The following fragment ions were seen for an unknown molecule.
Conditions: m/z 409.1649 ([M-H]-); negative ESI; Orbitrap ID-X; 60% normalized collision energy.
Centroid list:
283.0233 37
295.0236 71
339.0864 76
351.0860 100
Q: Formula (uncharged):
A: C24H26O6
Q: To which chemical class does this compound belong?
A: Organoheterocyclic compounds > Benzopyrans
Q: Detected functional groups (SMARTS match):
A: phenol, methoxy, benzene ring, prenyl
Q: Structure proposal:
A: COc1c(O)cc2oc3cc4c(c(O)c3c(=O)c2c1CC=C(C)C)CCC(C)(C)O4
Q: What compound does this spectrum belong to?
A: 3-isomangostin
